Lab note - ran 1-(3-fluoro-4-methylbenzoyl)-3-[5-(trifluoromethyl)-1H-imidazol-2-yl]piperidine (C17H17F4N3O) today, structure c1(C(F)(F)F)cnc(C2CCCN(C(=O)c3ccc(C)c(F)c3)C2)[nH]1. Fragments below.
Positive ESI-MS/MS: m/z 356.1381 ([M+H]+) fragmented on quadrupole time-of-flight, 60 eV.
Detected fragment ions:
Intense, > 30 % at m/z 109.0451 [C7H6F+]; 137.0411 [C8H6FO+].
Moderate, 5–30 % at m/z 83.0295.
Ion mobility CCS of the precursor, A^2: 179.2
